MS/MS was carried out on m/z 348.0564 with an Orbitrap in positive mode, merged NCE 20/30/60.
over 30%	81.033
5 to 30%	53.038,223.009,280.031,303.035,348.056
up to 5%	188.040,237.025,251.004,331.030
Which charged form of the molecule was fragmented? [M+H]+. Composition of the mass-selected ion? C16H15ClN3O2S+. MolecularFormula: C16H14ClN3O2S. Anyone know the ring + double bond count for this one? 11. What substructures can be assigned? amide; aniline nitrogen; benzene ring; furan; thiazole; aryl chloride. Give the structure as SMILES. O=C(Cc1csc(Nc2cccc(Cl)c2)n1)NCc1ccco1.
